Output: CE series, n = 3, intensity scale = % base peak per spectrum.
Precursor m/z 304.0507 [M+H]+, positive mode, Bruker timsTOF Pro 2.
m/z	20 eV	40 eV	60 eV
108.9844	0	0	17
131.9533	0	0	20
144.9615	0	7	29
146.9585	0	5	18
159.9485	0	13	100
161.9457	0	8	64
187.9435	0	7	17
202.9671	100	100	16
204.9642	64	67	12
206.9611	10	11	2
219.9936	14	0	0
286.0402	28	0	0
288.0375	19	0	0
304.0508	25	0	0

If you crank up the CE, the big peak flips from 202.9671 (C8H5Cl2O2+) to 159.9485 (C6H2Cl2O+).
- Give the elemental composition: C13H15Cl2NO3
- Structure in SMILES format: COc1cc(Cl)c(Cl)cc1C(=O)NC1CCCC1O
- Compound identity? 4,5-dichloro-N-[(1S,2S)-2-hydroxycyclopentyl]-2-methoxybenzamide
